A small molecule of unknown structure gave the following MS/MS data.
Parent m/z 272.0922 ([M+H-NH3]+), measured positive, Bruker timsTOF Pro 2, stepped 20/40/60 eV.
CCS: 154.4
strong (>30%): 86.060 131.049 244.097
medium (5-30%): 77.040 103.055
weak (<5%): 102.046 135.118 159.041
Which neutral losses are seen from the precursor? CO (carbon monoxide) to 244.097
Formula: C15H16N2O4
Notes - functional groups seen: amide, benzene ring, morpholine, furan
Write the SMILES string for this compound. NC(=O)C1COCCN1C(=O)Cc1coc2ccccc12
